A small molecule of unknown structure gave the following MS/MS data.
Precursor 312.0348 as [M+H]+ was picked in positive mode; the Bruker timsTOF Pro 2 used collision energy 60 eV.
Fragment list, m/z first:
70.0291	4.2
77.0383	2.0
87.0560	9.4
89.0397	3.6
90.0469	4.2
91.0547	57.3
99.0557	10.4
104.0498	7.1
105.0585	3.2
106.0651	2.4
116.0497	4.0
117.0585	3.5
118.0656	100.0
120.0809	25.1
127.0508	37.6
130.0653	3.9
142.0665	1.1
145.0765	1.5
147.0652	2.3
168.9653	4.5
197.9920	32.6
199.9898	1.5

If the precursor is [M+H]+, then M = 312.0348 - 1.0073 = 311.0275 Da.
Elemental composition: C12H14BrN3O2, +1.9 ppm, RDBE 7.
Fragments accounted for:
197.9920 C8H9BrN+, loss of C4H6N2O2
127.0508 C5H7N2O2+, loss of C7H8BrN
120.0809 C8H10N+, loss of C4H5BrN2O2
118.0656 C8H8N+, loss of C4H7BrN2O2
99.0557 C4H7N2O+, loss of C8H8BrNO
91.0547 C7H7+, loss of C5H8BrN3O2
87.0560 C3H7N2O+, loss of C9H8BrNO
Fragment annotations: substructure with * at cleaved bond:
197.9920 *CNc1cc(C)ccc1Br
127.0508 *CC(=O)N1CCNC1=O
120.0809 *CNc1cc(C)ccc1*
118.0656 *CNc1cc(C)ccc1*
The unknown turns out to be 1-{2-[(2-bromo-5-methylphenyl)amino]acetyl}imidazolidin-2-one; its formula is C12H14BrN3O2 and its SMILES is Cc1ccc(Br)c(NCC(=O)N2CCNC2=O)c1.
